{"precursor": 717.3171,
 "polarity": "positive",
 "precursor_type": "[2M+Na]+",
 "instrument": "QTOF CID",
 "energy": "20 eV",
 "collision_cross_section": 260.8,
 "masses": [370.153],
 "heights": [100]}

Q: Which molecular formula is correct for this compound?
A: C21H21N3O2
Q: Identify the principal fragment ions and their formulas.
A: 370.153 C21H21N3NaO2+
